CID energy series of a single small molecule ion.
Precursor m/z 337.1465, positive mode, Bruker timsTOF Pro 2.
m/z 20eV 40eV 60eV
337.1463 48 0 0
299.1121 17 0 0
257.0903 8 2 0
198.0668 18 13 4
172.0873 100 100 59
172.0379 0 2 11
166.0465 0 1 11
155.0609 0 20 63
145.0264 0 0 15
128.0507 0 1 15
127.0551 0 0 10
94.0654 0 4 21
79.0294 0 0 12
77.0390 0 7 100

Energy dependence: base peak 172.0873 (C10H10N3+) at low CE -> 77.0390 (C6H5+) at high CE.
adduct	[M+H]+
formula	C19H17FN4O
smiles	O=C(NCCc1ccc(F)cc1)Nc1ccc(-c2ccccc2)nn1
